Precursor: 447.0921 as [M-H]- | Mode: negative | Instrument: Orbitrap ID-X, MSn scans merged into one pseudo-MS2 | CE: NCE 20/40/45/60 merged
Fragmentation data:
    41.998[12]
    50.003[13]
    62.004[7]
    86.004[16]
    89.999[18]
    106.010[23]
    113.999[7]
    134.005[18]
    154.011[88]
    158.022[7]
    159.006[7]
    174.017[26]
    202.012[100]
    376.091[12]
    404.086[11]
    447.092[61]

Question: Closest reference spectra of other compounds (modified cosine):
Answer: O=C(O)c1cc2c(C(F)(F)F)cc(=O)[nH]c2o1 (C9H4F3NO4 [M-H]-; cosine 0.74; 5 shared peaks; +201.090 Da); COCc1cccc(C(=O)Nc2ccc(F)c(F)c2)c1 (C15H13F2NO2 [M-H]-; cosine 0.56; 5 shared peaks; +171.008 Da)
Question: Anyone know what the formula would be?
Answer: C20H15F3N4O5
Question: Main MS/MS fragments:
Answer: 404.086 C19H13F3N3O4-, 376.091 C18H13F3N3O3-, 202.012 C8H3F3NO2-, 174.017 C7H3F3NO-, 154.011 C7H2F2NO-, 86.004 C6N-, 50.003 C3N-, 41.998 CNO-
Question: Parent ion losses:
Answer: CHNO (isocyanic acid) to 404.086
Question: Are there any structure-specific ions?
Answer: 41.998 = cyanate
Question: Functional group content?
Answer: amide; imide; urea; benzene ring; pyridine; furan; trifluoromethyl
Question: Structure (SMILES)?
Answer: CC1(c2ccc(CNC(=O)c3cc4c(C(F)(F)F)cc(=O)[nH]c4o3)cc2)NC(=O)NC1=O
